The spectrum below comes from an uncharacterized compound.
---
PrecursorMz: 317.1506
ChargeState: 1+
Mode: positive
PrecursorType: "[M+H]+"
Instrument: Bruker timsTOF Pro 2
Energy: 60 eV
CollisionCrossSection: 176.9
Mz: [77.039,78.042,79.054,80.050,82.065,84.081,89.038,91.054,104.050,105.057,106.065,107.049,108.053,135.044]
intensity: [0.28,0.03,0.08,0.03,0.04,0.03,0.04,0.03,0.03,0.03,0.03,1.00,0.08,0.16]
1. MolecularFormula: C17H20N2O4
2. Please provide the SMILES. CCc1noc(CC)c1CC(=O)NCc1ccc(C(=O)O)cc1
3. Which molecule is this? 4-{[2-(3,5-diethyl-1,2-oxazol-4-yl)acetamido]methyl}benzoic acid
